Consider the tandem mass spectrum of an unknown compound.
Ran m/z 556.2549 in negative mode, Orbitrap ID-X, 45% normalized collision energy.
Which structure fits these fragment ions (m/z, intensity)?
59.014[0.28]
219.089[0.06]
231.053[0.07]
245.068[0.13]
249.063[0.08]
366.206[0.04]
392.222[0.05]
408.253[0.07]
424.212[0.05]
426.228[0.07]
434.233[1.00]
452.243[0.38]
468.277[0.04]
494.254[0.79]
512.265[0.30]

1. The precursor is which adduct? [M-H]-
2. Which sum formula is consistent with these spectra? C30H39NO9
3. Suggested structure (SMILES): O1c2c(c(O)cc3c2CN(C(CCC(=O)O)C(=O)O)C3=O)CC12C(C)CCC1C(C)(C)C(OC(C)=O)CCC12C
